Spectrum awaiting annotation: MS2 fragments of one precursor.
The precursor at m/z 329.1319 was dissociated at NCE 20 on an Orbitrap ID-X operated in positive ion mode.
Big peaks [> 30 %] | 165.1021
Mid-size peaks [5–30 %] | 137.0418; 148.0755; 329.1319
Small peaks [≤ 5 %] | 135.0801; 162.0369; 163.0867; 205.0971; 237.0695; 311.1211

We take [M+H]+, so the intact neutral weighs 329.1319 - 1.0073 = 328.1246 Da.
formula_candidates=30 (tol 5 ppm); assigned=C18H20N2O2S; error=+0.2 ppm; rdbe=10
Fragment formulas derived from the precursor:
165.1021 C9H13N2O+, loss of C9H8OS
148.0755 C9H10NO+, loss of C9H11NOS
137.0418 C8H9S+, loss of C10H12N2O2
ID: COc1cc(C=NNC(=O)CSc2ccccc2C)ccc1C  FORMULA: C18H20N2O2S
Stereo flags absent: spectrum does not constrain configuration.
